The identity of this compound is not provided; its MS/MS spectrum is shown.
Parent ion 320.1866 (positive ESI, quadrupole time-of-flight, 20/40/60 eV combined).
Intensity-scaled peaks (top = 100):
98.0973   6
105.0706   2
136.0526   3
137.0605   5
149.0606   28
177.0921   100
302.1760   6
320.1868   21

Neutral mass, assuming [M+H]+: 320.1866 - 1.0073 = 319.1793 Da.
Mass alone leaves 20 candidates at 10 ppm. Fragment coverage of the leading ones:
C11H25N7O2S +0.9 ppm, 11%
C18H25NO4 +3.0 ppm, 96%
C12H26N5O3P +6.3 ppm, 15%
C11H22FN7O3 +7.9 ppm, 11%
With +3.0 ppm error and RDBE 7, C18H25NO4 fits the fragments better than the alternatives.
Fragment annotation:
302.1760 C18H24NO3+, loss of water (H2O)
177.0921 C11H13O2+, loss of C7H13NO2
149.0606 C9H9O2+, loss of C9H17NO2
137.0605 C8H9O2+, loss of C10H17NO2
136.0526 C8H8O2+, loss of C10H18NO2
98.0973 C6H12N+, loss of C12H14O4
Result: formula C18H25NO4, SMILES CC(C)(C(=O)NC1CCCCC1O)c1ccc2c(c1)OCCO2
